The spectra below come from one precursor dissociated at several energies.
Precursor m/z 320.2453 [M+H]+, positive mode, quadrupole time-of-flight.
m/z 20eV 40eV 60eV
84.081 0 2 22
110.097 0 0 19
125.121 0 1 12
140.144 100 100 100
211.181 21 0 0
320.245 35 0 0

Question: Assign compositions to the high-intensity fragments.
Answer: 211.181 C12H23N2O+, 140.144 C9H18N+, 125.121 C8H15N+, 110.097 C7H12N+, 84.081 C5H10N+
Question: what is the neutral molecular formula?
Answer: C17H29N5O
Question: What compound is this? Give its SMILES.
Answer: CC(C)C(C(=O)NCCn1cnnc1C1CC1)N1CCCCC1
